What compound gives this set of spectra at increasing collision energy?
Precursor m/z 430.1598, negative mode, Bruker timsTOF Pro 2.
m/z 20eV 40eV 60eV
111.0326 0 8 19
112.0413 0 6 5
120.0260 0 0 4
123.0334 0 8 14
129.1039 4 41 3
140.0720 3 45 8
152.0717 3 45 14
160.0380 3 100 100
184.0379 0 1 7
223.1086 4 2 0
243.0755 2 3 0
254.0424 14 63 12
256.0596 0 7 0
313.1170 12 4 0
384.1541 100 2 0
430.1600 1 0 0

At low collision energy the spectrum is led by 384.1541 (C18H21F3N3O3-); at high energy, 160.0380 (C7H5F3N-) takes over.
Which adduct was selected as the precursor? [M+HCOO]-
Fragment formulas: 384.1541 C18H21F3N3O3-, 313.1170 C15H16F3N2O2-, 160.0380 C7H5F3N-, 152.0717 C8H10NO2-, 140.0720 C7H10NO2-, 129.1039 C6H13N2O-, 111.0326 C5H5NO2-
Top-ranked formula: C18H22F3N3O3
In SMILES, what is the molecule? c1(N2CC(C(=O)N(CC)CC(=O)NCC)CC2=O)cccc(C(F)(F)F)c1
